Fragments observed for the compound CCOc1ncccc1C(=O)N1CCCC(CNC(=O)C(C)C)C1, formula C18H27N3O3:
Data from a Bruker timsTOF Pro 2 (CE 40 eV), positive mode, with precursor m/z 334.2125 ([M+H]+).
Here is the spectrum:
strong (>30%): 122.0241 [C6H4NO2+] 150.0555 [C8H8NO2+]
medium (5-30%): 94.0289 [C5H4NO+] 98.0967 [C6H12N+] 185.1656 [C10H21N2O+] 236.1401 [C12H18N3O2+]
weak (<5%): 124.0397 [C6H6NO2+] 219.1151
CCS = 181.1
